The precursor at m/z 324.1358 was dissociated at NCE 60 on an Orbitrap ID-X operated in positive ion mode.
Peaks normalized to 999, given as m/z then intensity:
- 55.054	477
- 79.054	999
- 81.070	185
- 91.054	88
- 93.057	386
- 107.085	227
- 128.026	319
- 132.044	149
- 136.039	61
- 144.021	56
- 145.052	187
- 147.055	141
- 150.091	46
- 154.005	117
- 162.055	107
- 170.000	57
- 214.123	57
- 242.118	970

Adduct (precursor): [M+H]+
Best-fit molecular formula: C17H22ClNO3
Output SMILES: CCOC(=O)c1ccc(Cl)c(NC(=O)CCC2CCCC2)c1
